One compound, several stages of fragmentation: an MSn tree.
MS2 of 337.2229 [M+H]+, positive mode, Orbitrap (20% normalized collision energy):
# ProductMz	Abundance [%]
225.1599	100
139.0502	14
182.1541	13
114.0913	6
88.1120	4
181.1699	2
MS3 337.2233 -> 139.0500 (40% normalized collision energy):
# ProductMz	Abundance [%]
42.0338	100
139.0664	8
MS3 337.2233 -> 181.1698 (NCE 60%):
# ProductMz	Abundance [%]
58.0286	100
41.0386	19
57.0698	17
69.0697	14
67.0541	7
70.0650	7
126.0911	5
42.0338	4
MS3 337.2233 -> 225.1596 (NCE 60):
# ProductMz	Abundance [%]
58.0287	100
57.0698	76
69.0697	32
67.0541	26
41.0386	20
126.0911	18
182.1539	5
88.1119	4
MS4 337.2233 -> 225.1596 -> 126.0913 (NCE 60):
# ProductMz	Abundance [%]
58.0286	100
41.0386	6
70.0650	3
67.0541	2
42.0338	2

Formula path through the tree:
C17H29N4O3+ -(C11H22N2O)-> C6H7N2O2+
C17H29N4O3+ -(C6H8N2O3)-> C11H21N2+
C17H29N4O3+ -(C5H8N2O)-> C12H21N2O2+ -(C5H9NO)-> C7H12NO+
formula: C17H28N4O3
smiles: CCCCN(C)C(=O)C1CCN(C(=O)c2cn(C)c(=O)n2C)CC1
